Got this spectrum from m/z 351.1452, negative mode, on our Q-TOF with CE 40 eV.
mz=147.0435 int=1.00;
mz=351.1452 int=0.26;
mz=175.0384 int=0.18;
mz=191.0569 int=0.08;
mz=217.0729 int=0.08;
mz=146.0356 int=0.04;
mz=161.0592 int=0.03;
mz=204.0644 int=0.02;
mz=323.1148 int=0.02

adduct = [M-H]-
formula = C19H20N4O3
fragments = 217.0729 C10H9N4O2-, 191.0569 C8H7N4O2-, 147.0435 C9H7O2-, 146.0356 C7H4N3O-
smiles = COc1ccccc1C1CCCN1C(=O)c1cnc2c(cnn2C)c1O
